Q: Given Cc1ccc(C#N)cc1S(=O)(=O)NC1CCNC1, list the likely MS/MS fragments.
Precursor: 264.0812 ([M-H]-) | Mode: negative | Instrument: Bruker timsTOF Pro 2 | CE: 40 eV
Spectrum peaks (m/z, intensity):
116.0506	524	C8H6N-
130.0538	169
131.0373	111
131.0615	879
132.0453	241
134.0068	461	C7H4NS-
141.0456	239
149.0390	157	C4H9N2O2S-
155.0615	112
162.0020	999	C8H4NOS-
195.0235	180	C8H7N2O2S-
198.1039	105
Collision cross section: 158.1
